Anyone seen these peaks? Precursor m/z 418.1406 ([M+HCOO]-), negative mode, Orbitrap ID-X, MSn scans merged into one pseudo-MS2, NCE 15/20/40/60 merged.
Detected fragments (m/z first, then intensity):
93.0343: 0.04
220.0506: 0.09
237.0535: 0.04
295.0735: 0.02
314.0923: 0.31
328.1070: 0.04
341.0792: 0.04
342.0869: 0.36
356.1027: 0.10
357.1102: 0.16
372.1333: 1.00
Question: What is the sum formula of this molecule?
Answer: C22H19N3O3
Question: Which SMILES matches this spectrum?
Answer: COc1cc2ncnc(Nc3ccc(Oc4ccccc4)cc3)c2cc1OC
